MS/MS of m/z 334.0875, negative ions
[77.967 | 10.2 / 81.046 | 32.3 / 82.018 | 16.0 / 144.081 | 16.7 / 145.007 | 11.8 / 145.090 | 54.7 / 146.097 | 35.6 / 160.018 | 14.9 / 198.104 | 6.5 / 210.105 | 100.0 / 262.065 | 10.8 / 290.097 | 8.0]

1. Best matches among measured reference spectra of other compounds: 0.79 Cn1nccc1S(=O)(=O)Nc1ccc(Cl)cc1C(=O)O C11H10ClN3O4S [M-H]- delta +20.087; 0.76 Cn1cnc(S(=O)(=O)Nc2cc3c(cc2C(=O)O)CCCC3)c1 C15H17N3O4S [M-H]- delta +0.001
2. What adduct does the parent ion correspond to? [M-H]-
3. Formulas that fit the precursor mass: C15H15ClFN5O (-0.4 ppm), C7H17Cl2F2N9 (-1.3 ppm), C15H17N3O4S (+2.4 ppm), C14H22ClNO4S (-3.1 ppm); 77 CHNOPSFCl formulas within 10 ppm
4. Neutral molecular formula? C15H17N3O4S
5. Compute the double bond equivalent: 9
6. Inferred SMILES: Cn1nccc1S(=O)(=O)Nc1cc2c(cc1C(=O)O)CCCC2
7. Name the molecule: 3-(1-methyl-1H-pyrazole-5-sulfonamido)-5,6,7,8-tetrahydronaphthalene-2-carboxylic acid
8. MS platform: Bruker timsTOF Pro 2
9. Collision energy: 60 eV
10. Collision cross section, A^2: 174.1
